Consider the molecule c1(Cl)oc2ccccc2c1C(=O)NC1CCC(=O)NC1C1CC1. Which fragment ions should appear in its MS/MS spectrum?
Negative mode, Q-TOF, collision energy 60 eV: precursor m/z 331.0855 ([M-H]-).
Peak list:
strong (over 30%): 150.9953
medium (5 to 30%): 88.0316 / 115.0183 / 116.0261
weak (up to 5%): 115.0348
CCS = 177.7
